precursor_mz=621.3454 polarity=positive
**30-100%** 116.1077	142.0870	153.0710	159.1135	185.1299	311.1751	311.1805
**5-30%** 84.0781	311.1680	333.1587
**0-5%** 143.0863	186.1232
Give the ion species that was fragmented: [2M+H]+
Neutral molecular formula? C16H23FN2O3
Fragment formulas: 159.1135 C7H15N2O2+; 153.0710 C9H10FO+; 142.0870 C7H12NO2+
Structure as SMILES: COc1cccc(F)c1C(C)NC(=O)N1CCC(OC)CC1
What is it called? N-[1-(2-fluoro-6-methoxyphenyl)ethyl]-4-methoxypiperidine-1-carboxamide
MS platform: Bruker timsTOF Pro 2
Which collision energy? 40 eV
Collision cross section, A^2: 247.5
